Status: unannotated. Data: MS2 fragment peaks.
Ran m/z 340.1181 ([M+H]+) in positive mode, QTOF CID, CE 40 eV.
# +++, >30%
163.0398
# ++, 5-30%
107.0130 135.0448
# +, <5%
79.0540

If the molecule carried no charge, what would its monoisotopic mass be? 339.1107. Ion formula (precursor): C19H18NO5+. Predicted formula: C19H17NO5. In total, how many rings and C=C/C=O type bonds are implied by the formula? 12. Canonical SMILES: O1CCOc2cc(C(=O)OCC(=O)N3CCc4ccccc43)ccc21.
